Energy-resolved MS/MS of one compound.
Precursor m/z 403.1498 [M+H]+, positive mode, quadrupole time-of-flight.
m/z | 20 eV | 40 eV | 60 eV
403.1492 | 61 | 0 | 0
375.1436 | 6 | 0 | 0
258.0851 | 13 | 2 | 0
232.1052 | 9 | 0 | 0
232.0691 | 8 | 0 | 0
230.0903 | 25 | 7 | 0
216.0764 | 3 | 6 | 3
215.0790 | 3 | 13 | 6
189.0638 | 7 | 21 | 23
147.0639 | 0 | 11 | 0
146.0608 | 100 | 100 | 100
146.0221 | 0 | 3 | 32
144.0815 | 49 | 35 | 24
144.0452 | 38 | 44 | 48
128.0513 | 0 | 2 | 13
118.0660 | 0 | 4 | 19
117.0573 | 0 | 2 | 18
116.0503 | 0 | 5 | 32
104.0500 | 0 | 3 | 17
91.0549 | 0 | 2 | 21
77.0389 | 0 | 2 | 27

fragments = 258.0851 C11H11F3N3O+; 230.0903 C10H11F3N3+; 215.0790 C10H10F3N2+; 189.0638 C8H8F3N2+; 146.0221 C6H3F3N+; 104.0500 C7H6N+; 77.0389 C6H5+
formula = C19H17F3N6O
smiles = O=C(c1cn(-c2ccccc2)nn1)N1CCN(c2ccc(C(F)(F)F)cn2)CC1
